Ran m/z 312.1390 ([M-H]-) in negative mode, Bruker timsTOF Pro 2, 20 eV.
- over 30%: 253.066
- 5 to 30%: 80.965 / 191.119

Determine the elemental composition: C14H23N3O3S
Write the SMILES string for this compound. CCc1ccc(C(=O)NCCNS(=O)(=O)NC(C)C)cc1
